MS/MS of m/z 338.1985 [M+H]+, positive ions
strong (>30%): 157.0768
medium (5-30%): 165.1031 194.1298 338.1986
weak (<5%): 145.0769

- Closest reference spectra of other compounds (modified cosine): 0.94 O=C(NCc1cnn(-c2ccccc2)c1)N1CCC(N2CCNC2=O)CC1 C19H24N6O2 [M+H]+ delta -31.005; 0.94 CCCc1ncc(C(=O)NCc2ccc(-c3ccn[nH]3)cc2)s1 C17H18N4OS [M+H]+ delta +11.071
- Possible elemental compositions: C19H23N5O (+2.9 ppm), C15H28FNO6 (+3.4 ppm), C14H29FN3O3P (-5.4 ppm), C15H29ClFN3O2 (-6.0 ppm), C16H29F2NO2S (+7.5 ppm); 22 CHNOPSFCl formulas within 10 ppm
- Molecular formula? C19H23N5O
- Peak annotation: 194.1298 C10H16N3O+; 165.1031 C9H13N2O+; 157.0768 C10H9N2+; 145.0769 C9H9N2+
- Detected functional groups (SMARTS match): amide; benzene ring; pyrazole
- What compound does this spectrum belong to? 1-ethyl-3-(propan-2-yl)-N-{[4-(1H-pyrazol-5-yl)phenyl]methyl}-1H-pyrazole-4-carboxamide
- SMILES: CCn1cc(C(=O)NCc2ccc(-c3ccn[nH]3)cc2)c(C(C)C)n1
- Instrument: Bruker timsTOF Pro 2
- Which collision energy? 20 eV
- CCS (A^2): 189.8
